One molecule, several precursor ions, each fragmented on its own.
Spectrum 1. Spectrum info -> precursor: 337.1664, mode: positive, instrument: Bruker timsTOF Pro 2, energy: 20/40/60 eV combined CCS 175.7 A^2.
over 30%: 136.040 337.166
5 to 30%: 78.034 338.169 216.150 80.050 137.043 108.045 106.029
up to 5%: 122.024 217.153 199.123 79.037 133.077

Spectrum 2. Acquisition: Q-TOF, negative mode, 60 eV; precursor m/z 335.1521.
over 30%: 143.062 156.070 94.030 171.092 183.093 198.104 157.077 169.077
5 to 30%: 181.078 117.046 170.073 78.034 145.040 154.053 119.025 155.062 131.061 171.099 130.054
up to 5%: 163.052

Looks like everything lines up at 336.1591 from 337.1664 as [M+H]+; 336.1594 from 335.1521 as [M-H]- neutral.
{"formula": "C19H20N4O2", "fragments": "from the [M+H]+ precursor, 136.040 C7H6NO2+; 108.045 C6H6NO+; 106.029 C6H4NO+; 80.050 C5H6N+; 78.034 C5H4N+", "smiles": "c1ccc2nc(C3CCN(C(=O)c4cccnc4OC)CC3)[nH]c2c1"}
